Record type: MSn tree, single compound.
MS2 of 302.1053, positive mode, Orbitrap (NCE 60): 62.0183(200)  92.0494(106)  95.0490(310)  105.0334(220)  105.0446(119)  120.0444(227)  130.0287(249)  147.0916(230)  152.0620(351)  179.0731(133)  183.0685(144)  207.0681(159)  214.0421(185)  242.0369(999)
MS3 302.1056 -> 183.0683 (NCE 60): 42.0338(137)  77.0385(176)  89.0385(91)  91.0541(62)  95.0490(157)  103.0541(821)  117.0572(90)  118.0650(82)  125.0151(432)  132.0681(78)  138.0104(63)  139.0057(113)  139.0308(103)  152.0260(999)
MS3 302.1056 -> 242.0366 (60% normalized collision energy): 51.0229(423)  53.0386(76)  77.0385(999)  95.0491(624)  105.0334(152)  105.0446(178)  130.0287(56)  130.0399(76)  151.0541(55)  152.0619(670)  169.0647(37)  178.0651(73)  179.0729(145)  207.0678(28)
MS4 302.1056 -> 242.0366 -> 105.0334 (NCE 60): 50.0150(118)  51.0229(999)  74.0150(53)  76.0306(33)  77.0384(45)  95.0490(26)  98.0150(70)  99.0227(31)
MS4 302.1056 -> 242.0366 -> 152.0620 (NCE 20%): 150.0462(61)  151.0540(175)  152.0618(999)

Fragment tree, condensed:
C16H17ClN3O+ -(C7H5NO)-> C9H12ClN2+
C16H17ClN3O+ -(C2H8N2)-> C14H9ClNO+ -(C7H4ClN)-> C7H5O+
ADDUCT: [M+H]+
FORMULA: C16H16ClN3O
SMILES: CN1C(=O)c2ccccc2NC(c2ccccc2Cl)N1C
